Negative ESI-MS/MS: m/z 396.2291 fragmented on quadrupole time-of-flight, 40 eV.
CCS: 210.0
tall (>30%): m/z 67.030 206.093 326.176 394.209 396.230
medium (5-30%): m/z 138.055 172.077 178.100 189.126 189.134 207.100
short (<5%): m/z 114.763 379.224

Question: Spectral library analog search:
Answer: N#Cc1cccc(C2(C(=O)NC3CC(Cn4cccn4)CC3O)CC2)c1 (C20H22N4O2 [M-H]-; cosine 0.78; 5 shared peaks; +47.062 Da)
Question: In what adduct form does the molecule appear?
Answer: [M-H]-
Question: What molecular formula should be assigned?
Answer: C23H31N3O3
Question: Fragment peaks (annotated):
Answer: 206.093 C10H12N3O2-; 138.055 C7H8NO2-; 67.030 C3H3N2-
Question: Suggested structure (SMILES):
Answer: C1C(Cn2ccnc2)CC(O)C1NC(=O)C1(c2ccc(C)c(C)c2)CCOCC1
